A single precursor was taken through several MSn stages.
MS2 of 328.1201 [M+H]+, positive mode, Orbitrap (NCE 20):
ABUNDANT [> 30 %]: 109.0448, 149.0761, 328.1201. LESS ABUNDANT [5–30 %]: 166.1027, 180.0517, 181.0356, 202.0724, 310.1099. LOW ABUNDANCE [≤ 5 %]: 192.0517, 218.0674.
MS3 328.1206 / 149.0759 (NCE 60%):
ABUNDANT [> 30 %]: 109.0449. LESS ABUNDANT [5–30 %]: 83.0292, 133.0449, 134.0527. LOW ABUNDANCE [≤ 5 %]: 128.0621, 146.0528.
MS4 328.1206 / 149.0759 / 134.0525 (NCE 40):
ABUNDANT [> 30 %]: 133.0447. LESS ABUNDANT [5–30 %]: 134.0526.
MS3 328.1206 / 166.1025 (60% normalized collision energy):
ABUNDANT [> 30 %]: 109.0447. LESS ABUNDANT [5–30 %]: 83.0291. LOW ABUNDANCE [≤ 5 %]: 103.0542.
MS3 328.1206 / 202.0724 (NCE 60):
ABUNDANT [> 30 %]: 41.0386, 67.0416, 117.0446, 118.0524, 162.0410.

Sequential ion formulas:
C16H15FN5O2+, minus C6H5N5O2 gives C10H10F+, minus CH3 gives C9H7F+
C16H15FN5O2+, minus C6H2N4O2 gives C10H13FN+
C16H15FN5O2+, minus C7H7FO gives C9H8N5O+
Question: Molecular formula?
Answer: C16H14FN5O2
Question: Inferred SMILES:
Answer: O=C(c1[nH]nc2nc[nH]c(=O)c12)N(Cc1ccccc1F)C1CC1
